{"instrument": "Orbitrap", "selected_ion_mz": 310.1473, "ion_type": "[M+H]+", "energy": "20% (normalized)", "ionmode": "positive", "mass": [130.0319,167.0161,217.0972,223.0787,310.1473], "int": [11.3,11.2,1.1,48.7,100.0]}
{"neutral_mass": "309.1399", "formula": "C16H23NO3S", "precursor_ion": "C16H24NO3S+", "smiles": "CCCCOc1ccc(C(=S)N2CCOCC2)cc1OC"}
